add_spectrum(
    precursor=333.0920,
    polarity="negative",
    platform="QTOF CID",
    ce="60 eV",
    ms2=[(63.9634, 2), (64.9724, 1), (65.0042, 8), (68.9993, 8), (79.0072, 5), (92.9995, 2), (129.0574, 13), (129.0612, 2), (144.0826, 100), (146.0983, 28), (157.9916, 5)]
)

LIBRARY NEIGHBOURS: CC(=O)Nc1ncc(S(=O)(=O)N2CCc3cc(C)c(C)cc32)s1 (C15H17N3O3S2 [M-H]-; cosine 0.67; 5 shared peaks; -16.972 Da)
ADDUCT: [M-H]-
CANDIDATE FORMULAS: C16H18N2O4S (+1.6 ppm), C16H21ClF2OS (+6.9 ppm), C12H20ClN4O3P (+9.3 ppm), C11H22ClF2N2O3P (-9.5 ppm); 87 CHNOPSFCl formulas within 10 ppm
FORMULA: C16H18N2O4S
RDBE: 9
SMILES: CCc1cccc2c1N(C(=O)c1coc(S(=O)(=O)NC)c1)CC2
